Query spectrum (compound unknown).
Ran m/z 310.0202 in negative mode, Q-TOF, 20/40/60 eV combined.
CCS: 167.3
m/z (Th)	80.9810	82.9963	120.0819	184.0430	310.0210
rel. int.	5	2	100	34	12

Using [M-H]-, the arithmetic 310.0202 + 1.0073 gives 311.0275 Da for M.
The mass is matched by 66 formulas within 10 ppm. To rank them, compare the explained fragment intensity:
C10H11F2NO6S -0.1 ppm, 100%
C8H14ClN5O2S2 -0.9 ppm, 100%
C13H13NO4S2 -3.6 ppm, 100%
Parsimony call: C13H13NO4S2 (-3.6 ppm, RDBE 8) beats C10H11F2NO6S, which covers the fragments equally but needs more heteroatom kinds.
Fragment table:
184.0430 C8H10NO2S-, loss of C5H2O2S
120.0819 C8H10N-, loss of C5H2O4S2
80.9810 C4HS-, loss of C9H11NO4S
All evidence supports C13H13NO4S2 with the connectivity Cc1cccc(NS(=O)(=O)c2cc(C(=O)O)cs2)c1C.
